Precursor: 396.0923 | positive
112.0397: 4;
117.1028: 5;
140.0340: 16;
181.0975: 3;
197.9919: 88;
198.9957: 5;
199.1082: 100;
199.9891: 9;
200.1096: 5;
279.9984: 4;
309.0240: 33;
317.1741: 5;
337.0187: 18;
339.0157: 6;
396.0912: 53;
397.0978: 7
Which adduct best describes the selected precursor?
[M+H]+
Candidate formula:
C17H22BrN3O3
Note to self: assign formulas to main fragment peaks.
337.0187 C14H14BrN2O3+; 309.0240 C13H14BrN2O2+; 199.1082 C9H15N2O3+; 197.9919 C8H9BrN+; 140.0340 C6H6NO3+
The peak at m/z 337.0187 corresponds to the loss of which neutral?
C3H9N
Functional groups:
amide; lactam; benzene ring; aryl bromide
Propose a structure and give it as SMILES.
CCCNC(=O)CNC(=O)C1CC(=O)N(c2ccc(Br)c(C)c2)C1
Instrument:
Bruker timsTOF Pro 2
Which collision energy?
20 eV
Collision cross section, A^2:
189.3
